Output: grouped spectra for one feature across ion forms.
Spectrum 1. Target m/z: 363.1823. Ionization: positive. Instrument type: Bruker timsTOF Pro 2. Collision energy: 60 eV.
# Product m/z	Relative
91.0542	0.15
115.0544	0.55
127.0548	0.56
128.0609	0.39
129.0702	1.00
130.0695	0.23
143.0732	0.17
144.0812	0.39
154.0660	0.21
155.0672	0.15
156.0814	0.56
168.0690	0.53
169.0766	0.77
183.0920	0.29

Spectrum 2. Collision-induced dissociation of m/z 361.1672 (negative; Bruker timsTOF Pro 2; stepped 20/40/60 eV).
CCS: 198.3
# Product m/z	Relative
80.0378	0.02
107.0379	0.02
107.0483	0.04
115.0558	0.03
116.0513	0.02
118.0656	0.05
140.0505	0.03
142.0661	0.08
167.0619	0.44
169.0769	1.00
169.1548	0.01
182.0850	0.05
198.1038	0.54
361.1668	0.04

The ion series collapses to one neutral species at 362.1750 from 363.1823 as [M+H]+, 362.1745 from 361.1672 as [M-H]-.
formula: C21H22N4O2
fragments: from the [M-H]- precursor, 198.1038 C12H12N3-, 182.0850 C12H10N2-, 169.0769 C11H9N2-, 167.0619 C11H7N2-, 142.0661 C10H8N-
smiles: CCOc1ccc(NC(=O)N2CCc3[nH]cnc3C2c2ccccc2)cc1
